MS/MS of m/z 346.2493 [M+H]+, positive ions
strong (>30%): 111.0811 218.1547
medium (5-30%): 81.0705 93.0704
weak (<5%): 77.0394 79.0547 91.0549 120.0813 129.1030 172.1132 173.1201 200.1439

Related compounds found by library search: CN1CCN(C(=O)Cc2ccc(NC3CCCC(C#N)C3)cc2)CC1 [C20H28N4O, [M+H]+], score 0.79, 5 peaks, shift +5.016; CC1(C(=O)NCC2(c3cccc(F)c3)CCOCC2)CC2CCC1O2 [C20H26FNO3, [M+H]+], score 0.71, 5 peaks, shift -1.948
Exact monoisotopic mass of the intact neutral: 345.2416
Formula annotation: C20H31N3O2
Q: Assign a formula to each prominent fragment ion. 218.1547 C14H20NO+; 129.1030 C6H13N2O+; 111.0811 C7H11O+; 93.0704 C7H9+; 81.0705 C6H9+
Putative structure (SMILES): CC1(CNc2ccccc2CN2CCCC(C(N)=O)C2)CCOCC1
Which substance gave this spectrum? 1-[(2-{[(4-methyloxan-4-yl)methyl]amino}phenyl)methyl]piperidine-3-carboxamide
Instrument: Bruker timsTOF Pro 2
Which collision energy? 40 eV
Collision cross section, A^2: 181.9
